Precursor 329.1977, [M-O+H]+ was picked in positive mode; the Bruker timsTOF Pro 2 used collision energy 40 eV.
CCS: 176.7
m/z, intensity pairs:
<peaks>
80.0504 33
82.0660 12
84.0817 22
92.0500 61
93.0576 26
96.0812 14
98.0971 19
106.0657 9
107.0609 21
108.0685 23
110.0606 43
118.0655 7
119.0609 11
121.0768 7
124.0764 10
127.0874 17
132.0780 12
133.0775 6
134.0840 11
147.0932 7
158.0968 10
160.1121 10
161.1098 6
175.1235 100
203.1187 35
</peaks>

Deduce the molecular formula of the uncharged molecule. C18H24N4O3. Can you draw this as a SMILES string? c1(OC)cc(CN2CCC(Oc3cccnc3N3CCCC3)C2)on1.
